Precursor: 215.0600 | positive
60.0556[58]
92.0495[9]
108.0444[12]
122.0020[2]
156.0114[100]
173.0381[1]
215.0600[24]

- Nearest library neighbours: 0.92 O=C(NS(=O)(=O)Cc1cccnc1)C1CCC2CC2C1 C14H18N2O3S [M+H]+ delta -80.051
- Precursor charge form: [M+H]+
- Possible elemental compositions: C7H16ClO3P (+0.8 ppm), C7H10N4O2S (+1.3 ppm), C15H6N2 (-1.8 ppm), C6H12ClFN2O3 (+3.2 ppm); 8 CHNOPSFCl formulas within 5 ppm
- Assigned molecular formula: C7H10N4O2S
- What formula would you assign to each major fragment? 156.0114 C6H6NO2S+; 92.0495 C6H6N+; 60.0556 CH6N3+
- Predicted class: Benzenesulfonamides
- Tentative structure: NC(N)=NS(=O)(=O)c1ccc(N)cc1
- Name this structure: sulfaguanidine
- Instrument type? Orbitrap ID-X
- CE: 20% (normalized)
